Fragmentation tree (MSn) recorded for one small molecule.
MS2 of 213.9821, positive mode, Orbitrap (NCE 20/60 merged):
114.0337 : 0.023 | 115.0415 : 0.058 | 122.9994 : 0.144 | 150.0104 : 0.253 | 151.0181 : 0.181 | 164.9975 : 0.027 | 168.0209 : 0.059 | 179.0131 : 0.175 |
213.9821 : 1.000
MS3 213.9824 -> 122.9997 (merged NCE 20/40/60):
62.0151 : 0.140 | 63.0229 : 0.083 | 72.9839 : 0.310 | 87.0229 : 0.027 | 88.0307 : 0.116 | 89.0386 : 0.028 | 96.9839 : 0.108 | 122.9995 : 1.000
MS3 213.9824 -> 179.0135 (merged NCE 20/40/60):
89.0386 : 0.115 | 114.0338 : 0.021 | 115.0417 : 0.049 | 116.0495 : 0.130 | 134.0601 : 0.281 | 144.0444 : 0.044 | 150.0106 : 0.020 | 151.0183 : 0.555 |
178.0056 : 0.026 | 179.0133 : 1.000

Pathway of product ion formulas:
C9H6Cl2NO+ -(Cl)-> C9H6ClNO+
{"adduct": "[M+H]+", "formula": "C9H5Cl2NO", "name": "chloroxine", "smiles": "Oc1c(Cl)cc(Cl)c2cccnc12"}
